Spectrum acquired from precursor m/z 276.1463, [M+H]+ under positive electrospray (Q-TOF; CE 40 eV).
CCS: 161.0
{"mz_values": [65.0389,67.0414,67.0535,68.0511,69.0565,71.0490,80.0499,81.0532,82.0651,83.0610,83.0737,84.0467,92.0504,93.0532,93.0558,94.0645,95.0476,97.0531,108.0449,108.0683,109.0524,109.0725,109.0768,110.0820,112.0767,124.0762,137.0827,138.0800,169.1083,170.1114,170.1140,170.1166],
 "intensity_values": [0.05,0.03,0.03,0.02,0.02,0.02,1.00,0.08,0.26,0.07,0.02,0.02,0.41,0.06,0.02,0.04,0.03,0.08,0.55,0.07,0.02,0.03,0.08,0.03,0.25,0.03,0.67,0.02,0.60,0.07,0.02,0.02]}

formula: C13H17N5O2
smiles: COC1CN(C(=O)c2[nH]ccc2C)CC1c1c[nH]nn1
